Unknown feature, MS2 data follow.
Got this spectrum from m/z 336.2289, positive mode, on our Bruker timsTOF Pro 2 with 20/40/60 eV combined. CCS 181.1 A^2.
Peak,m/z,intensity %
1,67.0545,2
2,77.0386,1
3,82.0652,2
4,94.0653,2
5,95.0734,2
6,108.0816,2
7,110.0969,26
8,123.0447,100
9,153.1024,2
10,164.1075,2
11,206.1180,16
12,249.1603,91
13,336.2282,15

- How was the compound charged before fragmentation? [M+H]+
- Monoisotopic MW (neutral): 335.2209
- Which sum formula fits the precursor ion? C18H30N3O3+
- Assign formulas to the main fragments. 249.1603 C14H21N2O2+, 123.0447 C7H7O2+, 110.0969 C7H12N+
- Formula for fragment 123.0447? C7H7O2+
- Which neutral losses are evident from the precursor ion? C4H9NO (morpholine) to 249.1603
- What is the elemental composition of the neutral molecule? C18H29N3O3
- how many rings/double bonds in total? 6
- Which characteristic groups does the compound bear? amide, tertiary amine, piperidine, morpholine, furan
- Structural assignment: Cc1cc(C)c(C(=O)NCC2(N3CCOCC3)CCN(C)CC2)o1
